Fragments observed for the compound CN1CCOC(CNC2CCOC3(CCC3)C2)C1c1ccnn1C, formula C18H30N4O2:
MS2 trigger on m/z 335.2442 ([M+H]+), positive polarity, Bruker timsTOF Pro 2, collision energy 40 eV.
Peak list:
m/z,RelativeIntensity,annotation
79.054,0.03,C6H7+
81.070,0.04,C6H9+
86.060,0.27,C4H8NO+
95.060,0.02,C5H7N2+
95.085,0.11,C7H11+
100.075,0.02,C5H10NO+
108.081,0.05,C7H10N+
110.097,0.24,C7H12N+
125.071,1.00,C6H9N2O+
154.122,0.08,C9H16NO+
180.114,0.14,C9H14N3O+
182.129,0.08,C9H16N3O+
CCS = 181.4
